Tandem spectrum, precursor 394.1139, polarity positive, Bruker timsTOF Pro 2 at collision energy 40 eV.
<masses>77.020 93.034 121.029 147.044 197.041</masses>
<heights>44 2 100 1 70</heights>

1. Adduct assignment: [M+H]+
2. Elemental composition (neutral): C19H18ClF2N3O2
3. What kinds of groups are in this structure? amide; benzene ring; piperidine; pyrimidine; aryl chloride
4. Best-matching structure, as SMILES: O=C(c1ccc(OC2CC2(F)F)cc1)N1CCC(c2ncc(Cl)cn2)CC1
